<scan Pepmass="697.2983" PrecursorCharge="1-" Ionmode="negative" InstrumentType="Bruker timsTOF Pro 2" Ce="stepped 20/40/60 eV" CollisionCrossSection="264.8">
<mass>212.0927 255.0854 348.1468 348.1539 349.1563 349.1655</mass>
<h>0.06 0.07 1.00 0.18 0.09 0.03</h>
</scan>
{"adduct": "[2M-H]-", "neutral_mass": "349.1539", "formula": "C19H19N5O2"}
